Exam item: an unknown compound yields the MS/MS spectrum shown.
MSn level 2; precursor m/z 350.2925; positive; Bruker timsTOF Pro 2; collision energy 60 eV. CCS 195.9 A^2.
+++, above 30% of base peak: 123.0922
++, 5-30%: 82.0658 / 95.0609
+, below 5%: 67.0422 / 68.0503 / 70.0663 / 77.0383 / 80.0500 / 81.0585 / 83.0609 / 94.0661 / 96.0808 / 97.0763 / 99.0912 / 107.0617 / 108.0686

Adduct [M+H]+ -> M = 350.2925 - 1.0073 = 349.2852 Da
Of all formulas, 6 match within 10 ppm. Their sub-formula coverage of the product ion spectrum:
C16H36FN5O2 -0.2 ppm, 10%
C17H40N3O2P -1.7 ppm, 10%
C18H40ClN3O -2.2 ppm, 1%
C19H35N5O +3.0 ppm, 100%
C16H39N5OS -6.6 ppm, 3%
Result: C19H35N5O explains the most MS/MS signal at +3.0 ppm, RDBE 5.
Annotated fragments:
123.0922 C7H11N2+, loss of C12H25N3O
108.0686 C6H8N2+, loss of C13H28N3O
95.0609 C5H7N2+, loss of C14H29N3O
82.0658 C5H8N+, loss of C14H28N4O
81.0585 C5H7N+, loss of C14H29N4O
Possible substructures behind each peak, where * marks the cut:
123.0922 *Cc1cn(C)nc1CC
108.0686 *c1cn(C)nc1CC
Candidate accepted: CCc1nn(C)cc1CN1CCN(CC2CN(C(C)C)CCO2)CC1, C19H35N5O.
Chiral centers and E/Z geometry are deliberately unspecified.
